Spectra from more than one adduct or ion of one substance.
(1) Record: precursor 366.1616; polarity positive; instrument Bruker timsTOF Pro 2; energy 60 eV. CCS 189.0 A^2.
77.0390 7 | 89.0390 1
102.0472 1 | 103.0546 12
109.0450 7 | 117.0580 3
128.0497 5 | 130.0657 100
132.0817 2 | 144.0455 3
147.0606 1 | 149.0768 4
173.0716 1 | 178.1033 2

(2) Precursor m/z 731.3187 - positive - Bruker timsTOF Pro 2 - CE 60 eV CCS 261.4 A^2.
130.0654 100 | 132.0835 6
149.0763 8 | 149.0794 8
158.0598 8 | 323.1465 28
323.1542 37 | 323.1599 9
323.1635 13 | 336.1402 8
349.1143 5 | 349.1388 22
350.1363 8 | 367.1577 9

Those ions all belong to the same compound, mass 365.1543 from 366.1616 as [M+H]+; 365.1557 from 731.3187 as [2M+H]+.
{"formula": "C21H20FN3O2", "fragments": "from the [2M+H]+ precursor, 158.0598 C10H8NO+, 149.0763 C10H10F+, 130.0654 C9H8N+", "smiles": "C1CC(c2cccc(F)c2)CN1C(=O)Cn1cc(C(N)=O)c2ccccc21"}
